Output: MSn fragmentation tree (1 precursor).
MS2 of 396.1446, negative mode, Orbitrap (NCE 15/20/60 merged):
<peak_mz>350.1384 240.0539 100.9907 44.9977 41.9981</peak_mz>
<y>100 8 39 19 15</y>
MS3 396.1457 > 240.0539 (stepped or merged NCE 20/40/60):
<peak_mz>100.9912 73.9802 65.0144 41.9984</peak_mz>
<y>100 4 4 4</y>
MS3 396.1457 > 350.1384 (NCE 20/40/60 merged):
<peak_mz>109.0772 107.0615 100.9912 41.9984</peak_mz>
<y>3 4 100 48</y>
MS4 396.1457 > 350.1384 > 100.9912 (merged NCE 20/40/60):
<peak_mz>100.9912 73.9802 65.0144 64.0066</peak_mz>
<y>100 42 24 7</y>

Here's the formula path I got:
C17H23ClN5O4- -(C7H12N2O2)-> C10H11ClN3O2-
C17H23ClN5O4- -(CH2O2)-> C16H21ClN5O2- -(C13H19N3O2)-> C3H2ClN2-
{"adduct": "[M+HCOO]-", "formula": "C16H22ClN5O2", "smiles": "N(C(=O)Cc1cc(C)nn1C)C1CC(Cn2cc(Cl)cn2)CC1O"}
